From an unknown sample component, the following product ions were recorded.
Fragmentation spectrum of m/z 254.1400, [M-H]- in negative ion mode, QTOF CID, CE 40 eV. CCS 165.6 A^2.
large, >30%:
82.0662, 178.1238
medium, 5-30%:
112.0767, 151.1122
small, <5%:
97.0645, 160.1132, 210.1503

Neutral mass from [M-H]-: 254.1400 + 1.0073 = 255.1473 Da.
Of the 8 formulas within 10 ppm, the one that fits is C13H21NO4 (+0.9 ppm, RDBE 4).
Peak-by-peak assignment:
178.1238 C11H16NO-, loss of C2H4O3
151.1122 C10H15O-, loss of C3H5NO3
112.0767 C6H10NO-, loss of C7H10O3
82.0662 C5H8N-, loss of C8H12O4
Formula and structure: C13H21NO4; COCC1(C(=O)O)CCN(C(=O)C2CCCC2)C1
This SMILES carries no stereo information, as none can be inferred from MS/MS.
